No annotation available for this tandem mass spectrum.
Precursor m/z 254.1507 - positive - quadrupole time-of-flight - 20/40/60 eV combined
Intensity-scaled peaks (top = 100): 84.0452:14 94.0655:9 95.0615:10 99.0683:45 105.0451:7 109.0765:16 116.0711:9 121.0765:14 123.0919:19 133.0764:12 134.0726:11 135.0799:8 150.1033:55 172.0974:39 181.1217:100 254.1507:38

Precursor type [M+H]+; M(neutral) = 254.1507 - 1.0073 = 253.1434 Da.
Note: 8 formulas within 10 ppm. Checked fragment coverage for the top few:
C9H20FN3O4 -1.4 ppm, 20%
C12H19N3O3 +3.1 ppm, 91%
C7H20ClN7O +6.5 ppm, 40%
C10H16FN7 -6.7 ppm, 38%
Note: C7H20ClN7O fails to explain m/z 172.0974, but C12H19N3O3 accounts for it as C8H14NO3+.
Formula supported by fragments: C12H19N3O3, +3.1 ppm, RDBE 5.
My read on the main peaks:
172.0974 C8H14NO3+, loss of C4H6N2
150.1033 C8H12N3+, loss of C4H8O3
123.0919 C7H11N2+, loss of C5H9NO3
121.0765 C7H9N2+, loss of C5H11NO3
109.0765 C6H9N2+, loss of C6H11NO3
99.0683 C5H9NO+, loss of C7H11N2O2
84.0452 C4H6NO+, loss of C8H14N2O2
Substructures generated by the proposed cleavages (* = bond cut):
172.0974 *C1(C)CN(C(C)C(=O)O)CCO1
123.0919 *CC(*)(C)c1cnn(C)c1
121.0765 *CC(*)(C)c1cnn(C)c1
109.0765 *C(*)(C)c1cnn(C)c1
Verdict: CC(C(=O)O)N1CCOC(C)(c2cnn(C)c2)C1 (formula C12H19N3O3).
